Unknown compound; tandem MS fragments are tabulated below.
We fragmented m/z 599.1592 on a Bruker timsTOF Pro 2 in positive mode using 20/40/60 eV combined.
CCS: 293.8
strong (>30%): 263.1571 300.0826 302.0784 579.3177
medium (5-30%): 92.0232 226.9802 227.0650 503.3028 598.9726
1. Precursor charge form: [2M+H]+
2. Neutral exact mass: 299.0762
3. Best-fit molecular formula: C12H17N3O2S2
4. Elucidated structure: Cc1cc(S(=O)(=O)Nc2cc(C(C)C)n[nH]2)sc1C
